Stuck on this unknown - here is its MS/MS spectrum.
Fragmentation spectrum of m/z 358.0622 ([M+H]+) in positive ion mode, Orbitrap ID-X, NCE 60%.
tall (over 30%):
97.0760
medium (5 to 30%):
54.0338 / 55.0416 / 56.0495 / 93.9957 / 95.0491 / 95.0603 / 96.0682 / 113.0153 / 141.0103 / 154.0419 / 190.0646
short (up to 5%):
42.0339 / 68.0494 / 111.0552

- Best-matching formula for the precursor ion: C14H17ClN3O4S+
- How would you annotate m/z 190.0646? C6H12N3O2S+
- Based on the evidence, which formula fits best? C14H16ClN3O4S
- Hydrogen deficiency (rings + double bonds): 8
- Which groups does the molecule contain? carboxylic acid; sulfonamide; benzene ring; pyrazole; aryl chloride
- Best-matching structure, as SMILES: Cc1cnn(C)c1S(=O)(=O)N(C)C(C(=O)O)c1ccccc1Cl
